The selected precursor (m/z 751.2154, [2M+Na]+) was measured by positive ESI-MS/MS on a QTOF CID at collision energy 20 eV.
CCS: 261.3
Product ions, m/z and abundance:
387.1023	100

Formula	C17H21ClN4OS
